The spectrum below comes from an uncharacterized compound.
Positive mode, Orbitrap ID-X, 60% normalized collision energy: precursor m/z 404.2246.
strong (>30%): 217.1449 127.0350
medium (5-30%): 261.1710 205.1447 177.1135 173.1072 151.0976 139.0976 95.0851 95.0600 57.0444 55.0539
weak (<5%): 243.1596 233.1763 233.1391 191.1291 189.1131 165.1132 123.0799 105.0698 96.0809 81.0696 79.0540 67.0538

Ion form [M+H]+; neutral M computed as 404.2246 - 1.0073 = 403.2173.
With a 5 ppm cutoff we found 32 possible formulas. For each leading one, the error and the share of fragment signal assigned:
C17H34N5O2PS +0.6 ppm, 86%
C16H30FN7O2S +1.9 ppm, 86%
C21H27F2N5O -2.6 ppm, 100%
C19H29N7OS +4.7 ppm, 87%
m/z 127.0350 unexplained by C19H29N7OS; explained by C21H27F2N5O as C7H5F2+.
Taking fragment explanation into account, C21H27F2N5O ranks highest (-2.6 ppm; RDBE 10).
Consistent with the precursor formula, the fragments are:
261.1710 C14H21N4O+, loss of C7H7F2N
217.1449 C12H17N4+, loss of C9H11F2NO
205.1447 C11H17N4+, loss of C10H11F2NO
177.1135 C9H13N4+, loss of C12H15F2NO
151.0976 C7H11N4+, loss of C14H17F2NO
139.0976 C6H11N4+, loss of C15H17F2NO
127.0350 C7H5F2+, loss of C14H23N5O
Substructures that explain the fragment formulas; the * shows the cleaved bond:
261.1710 *C(=O)CCC1CCCN(c2cc(NCC)ncn2)C1
217.1449 *CC1CCCN(c2cc(NCC)ncn2)C1
205.1447 *C1CCCN(c2cc(NCC)ncn2)C1
139.0976 *N(*)c1cc(NCC)ncn1
Compound: CCNc1cc(N2CCCC(CCC(=O)NCc3cc(F)cc(F)c3)C2)ncn1; Formula: C21H27F2N5O
